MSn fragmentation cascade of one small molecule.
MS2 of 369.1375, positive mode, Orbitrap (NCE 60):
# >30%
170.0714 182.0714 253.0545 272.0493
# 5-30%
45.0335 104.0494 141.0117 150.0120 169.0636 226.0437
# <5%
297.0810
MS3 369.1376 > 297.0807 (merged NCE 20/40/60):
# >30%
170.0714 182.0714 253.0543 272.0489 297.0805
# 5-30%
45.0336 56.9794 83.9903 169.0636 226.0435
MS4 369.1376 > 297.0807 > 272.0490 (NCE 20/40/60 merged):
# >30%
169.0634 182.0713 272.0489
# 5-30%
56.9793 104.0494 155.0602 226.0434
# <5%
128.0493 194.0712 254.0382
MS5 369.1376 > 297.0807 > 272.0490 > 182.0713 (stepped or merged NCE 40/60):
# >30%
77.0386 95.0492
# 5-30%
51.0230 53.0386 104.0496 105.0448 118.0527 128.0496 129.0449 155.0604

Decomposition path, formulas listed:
C19H21N4O2S+ -(C4H8O)-> C15H13N4OS+
adduct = [M+H]+
formula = C19H20N4O2S
smiles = CC1(C)COCCN1C(=O)c1csc(-c2cnn(-c3ccccc3)c2)n1
